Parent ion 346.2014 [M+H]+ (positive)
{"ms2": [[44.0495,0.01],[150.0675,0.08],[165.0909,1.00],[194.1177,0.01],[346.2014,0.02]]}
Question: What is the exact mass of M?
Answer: 345.1940
Question: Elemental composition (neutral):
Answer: C20H27NO4
Question: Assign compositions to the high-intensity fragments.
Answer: 165.0909 C10H13O2+; 150.0675 C9H10O2+
Question: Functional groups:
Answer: alcohol, methoxy, secondary amine, benzene ring
Question: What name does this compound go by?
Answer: Bevantolol
Question: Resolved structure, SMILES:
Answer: COc1ccc(CCNCC(O)COc2cccc(C)c2)cc1OC
Question: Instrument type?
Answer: Orbitrap ID-X
Question: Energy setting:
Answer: 30% (normalized)
